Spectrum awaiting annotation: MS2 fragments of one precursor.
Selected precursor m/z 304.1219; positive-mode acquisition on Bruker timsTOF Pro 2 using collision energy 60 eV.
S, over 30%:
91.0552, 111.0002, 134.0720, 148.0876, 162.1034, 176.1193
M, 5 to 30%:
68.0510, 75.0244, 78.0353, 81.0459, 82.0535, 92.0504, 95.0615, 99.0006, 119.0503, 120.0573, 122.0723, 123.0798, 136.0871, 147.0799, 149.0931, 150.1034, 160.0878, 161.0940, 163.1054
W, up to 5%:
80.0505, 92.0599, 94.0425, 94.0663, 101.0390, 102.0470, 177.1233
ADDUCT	[M+H]+
NEUTRAL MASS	303.1138
PRECURSOR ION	C16H19ClN3O+
FRAGMENTS	162.1034 C9H12N3+, 148.0876 C8H10N3+, 91.0552 C7H7+
FORMULA	C16H18ClN3O
RDBE	9
SMILES	Clc1ccccc1OCCn1nc(C2CC2)nc1C1CC1
NAME	1-[2-(2-chlorophenoxy)ethyl]-3,5-dicyclopropyl-1H-1,2,4-triazole
